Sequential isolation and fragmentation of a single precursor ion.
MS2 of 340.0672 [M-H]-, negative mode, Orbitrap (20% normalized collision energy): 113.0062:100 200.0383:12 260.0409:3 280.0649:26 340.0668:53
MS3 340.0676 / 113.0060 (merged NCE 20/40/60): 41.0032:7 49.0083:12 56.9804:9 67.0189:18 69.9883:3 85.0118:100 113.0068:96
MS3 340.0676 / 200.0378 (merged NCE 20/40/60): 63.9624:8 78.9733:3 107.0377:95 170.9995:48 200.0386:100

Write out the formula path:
C15H18NO4S2-, minus C10H13NO3S gives C5H5OS-
C15H18NO4S2-, minus C7H8OS gives C8H10NO3S-
1. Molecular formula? C15H19NO4S2
2. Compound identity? 4-Ethoxy-N-[2-(furan-2-ylmethylsulfanyl)-ethyl]-benzenesulfonamide
3. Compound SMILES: CCOc1ccc(S(=O)(=O)NCCSCc2ccco2)cc1
